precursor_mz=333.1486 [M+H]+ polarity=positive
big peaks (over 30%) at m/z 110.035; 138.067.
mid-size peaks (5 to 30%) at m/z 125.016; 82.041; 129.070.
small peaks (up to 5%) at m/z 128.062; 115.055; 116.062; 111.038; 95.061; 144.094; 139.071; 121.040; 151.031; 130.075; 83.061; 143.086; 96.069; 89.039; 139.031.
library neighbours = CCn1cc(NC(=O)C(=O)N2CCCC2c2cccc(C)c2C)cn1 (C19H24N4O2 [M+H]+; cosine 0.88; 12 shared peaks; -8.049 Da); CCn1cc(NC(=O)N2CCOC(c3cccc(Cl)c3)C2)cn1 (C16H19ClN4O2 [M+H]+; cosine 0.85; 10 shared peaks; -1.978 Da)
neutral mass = 332.1404
formula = C17H21ClN4O
precursor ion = C17H22ClN4O+
rdbe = 9
smiles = CCn1cc(NC(=O)N2CCC(c3ccc(Cl)cc3)CC2)cn1
instrument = Bruker timsTOF Pro 2
collision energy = 60 eV
ccs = 192.5
